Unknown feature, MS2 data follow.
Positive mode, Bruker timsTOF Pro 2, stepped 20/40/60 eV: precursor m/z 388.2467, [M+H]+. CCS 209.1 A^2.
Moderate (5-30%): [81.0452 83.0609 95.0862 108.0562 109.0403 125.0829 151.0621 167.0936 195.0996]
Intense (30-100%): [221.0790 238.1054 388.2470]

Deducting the [M+H]+ adduct from the precursor gives 388.2467 - 1.0073 = 387.2394 Da.
Neutral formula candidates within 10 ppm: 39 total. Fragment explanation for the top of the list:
C16H30FN7O3 0.0 ppm, 100%
C17H34N5O3P -1.3 ppm, 100%
C18H34ClN5O2 -1.8 ppm, 95%
C19H29N7O2 +3.0 ppm, 100%
C19H37N3OS2 +4.2 ppm, 100%
Result: C19H29N7O2 (+3.0 ppm, RDBE 9). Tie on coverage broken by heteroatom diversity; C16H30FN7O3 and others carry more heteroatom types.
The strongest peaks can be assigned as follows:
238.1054 C8H12N7O2+, loss of C11H18
221.0790 C8H9N6O2+, loss of C11H21N
151.0621 C6H7N4O+, loss of C13H23N3O
95.0862 C7H11+, loss of C12H19N7O2
83.0609 C4H7N2+, loss of C15H23N5O2
Here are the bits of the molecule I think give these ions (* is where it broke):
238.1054 *NC(=O)Nc1nnn(Cc2noc(C)n2)c1C
221.0790 *C(=O)Nc1nnn(Cc2noc(C)n2)c1C
Identification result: 3-{5-methyl-1-[(5-methyl-1,2,4-oxadiazol-3-yl)methyl]-1H-1,2,3-triazol-4-yl}-1-{spiro[5.5]undecan-3-yl}urea (C19H29N7O2) with SMILES c1(C)nc(Cn2nnc(NC(=O)NC3CCC4(CCCCC4)CC3)c2C)no1.
